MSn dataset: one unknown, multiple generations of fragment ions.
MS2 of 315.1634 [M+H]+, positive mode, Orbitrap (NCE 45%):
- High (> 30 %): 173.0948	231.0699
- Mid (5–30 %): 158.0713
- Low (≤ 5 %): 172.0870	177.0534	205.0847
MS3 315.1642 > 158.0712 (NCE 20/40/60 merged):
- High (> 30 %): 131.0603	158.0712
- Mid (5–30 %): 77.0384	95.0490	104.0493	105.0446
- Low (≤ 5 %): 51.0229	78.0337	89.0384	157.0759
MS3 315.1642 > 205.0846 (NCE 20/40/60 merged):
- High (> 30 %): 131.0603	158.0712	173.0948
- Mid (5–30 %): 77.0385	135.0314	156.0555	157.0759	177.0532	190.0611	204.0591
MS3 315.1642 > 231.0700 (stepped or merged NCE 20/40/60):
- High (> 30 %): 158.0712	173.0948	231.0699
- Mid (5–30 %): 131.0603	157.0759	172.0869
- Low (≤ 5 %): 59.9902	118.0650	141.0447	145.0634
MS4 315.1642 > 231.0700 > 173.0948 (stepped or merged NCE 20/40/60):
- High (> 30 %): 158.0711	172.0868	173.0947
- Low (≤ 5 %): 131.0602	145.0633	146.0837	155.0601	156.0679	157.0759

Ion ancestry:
C17H23N4S+ -(C6H12)-> C11H11N4S+
Question: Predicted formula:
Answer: C17H22N4S
Question: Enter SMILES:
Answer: CCCCCCSc1nnc2c(n1)[nH]c1ccc(CC)cc12
